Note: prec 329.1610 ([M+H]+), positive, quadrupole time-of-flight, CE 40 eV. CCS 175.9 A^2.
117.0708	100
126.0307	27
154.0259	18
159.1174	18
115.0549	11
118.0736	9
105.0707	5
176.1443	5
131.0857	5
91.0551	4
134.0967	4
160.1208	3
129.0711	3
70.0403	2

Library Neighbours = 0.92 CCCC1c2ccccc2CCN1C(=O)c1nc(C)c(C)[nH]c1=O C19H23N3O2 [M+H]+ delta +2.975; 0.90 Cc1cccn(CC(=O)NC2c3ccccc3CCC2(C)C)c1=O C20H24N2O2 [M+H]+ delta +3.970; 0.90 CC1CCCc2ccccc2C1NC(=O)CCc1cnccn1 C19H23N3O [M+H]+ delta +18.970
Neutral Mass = 328.1535
Candidate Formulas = C17H20N4O3 (+0.6 ppm), C9H24N6O5S (+2.5 ppm), C10H17FN10O2 (+5.3 ppm), C11H25ClN4O5 (+7.2 ppm), C14H30Cl2N2S (+9.3 ppm); 44 CHNOPSFCl formulas within 10 ppm
Formula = C17H20N4O3
Precursor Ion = C17H21N4O3+
Name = 5-amino-6-(1-propyl-1,2,3,4-tetrahydroisoquinoline-2-carbonyl)-1,2,3,4-tetrahydropyrimidine-2,4-dione
Smiles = CCCC1c2ccccc2CCN1C(=O)c1[nH]c(=O)[nH]c(=O)c1N
